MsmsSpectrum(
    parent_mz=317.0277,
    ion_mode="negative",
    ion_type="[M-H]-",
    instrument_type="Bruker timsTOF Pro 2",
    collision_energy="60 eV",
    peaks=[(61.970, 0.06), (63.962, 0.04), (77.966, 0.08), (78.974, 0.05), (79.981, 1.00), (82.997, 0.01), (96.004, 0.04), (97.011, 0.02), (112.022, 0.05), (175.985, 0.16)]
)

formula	C11H14N2O5S2
rdbe	6
groups	carboxylic acid; amide; sulfonamide; pyrrolidine; thiophene
smiles	Cc1sc(C(=O)N2CCC(C(=O)O)C2)cc1S(N)(=O)=O
name	1-(5-methyl-4-sulfamoylthiophene-2-carbonyl)pyrrolidine-3-carboxylic acid
